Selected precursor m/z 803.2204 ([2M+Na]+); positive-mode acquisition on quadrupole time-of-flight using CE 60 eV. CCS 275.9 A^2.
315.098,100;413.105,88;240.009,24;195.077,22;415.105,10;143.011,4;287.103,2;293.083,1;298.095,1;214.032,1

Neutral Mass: 390.1150
Formula: C21H18N4O2S
Fragments: 240.009 C11H7NNaO2S+, 143.011 C7H4NaO2+
Groups: amide; benzene ring; pyrazole; thiazole
Smiles: Cc1cn(-c2ccccc2)nc1NC(=O)c1ccccc1OCc1cscn1
